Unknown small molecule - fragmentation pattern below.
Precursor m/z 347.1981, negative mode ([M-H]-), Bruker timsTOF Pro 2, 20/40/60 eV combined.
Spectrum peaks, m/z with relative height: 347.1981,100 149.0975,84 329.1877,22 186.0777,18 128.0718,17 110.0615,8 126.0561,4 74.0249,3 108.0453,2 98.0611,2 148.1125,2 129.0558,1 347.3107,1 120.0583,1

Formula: C19H28N2O4
Smiles: C1COCCC1(CNC(=O)COc1ccccc1C(C)CC)C(N)=O
